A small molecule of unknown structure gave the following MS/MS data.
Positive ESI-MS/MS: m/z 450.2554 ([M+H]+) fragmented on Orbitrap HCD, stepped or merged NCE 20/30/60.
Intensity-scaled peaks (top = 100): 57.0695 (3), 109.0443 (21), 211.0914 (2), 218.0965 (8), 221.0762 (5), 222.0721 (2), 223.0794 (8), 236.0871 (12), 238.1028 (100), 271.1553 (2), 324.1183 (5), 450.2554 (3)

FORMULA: C27H32FN3O2
SMILES: O=C(NCC1CCCO1)C1CCN(Cc2cc3ccccc3n2Cc2ccc(F)cc2)CC1
NAME: 1-({1-[(4-FLUOROPHENYL)METHYL]-1H-INDOL-2-YL}METHYL)-N-[(OXOLAN-2-YL)METHYL]PIPERIDINE-4-CARBOXAMIDE
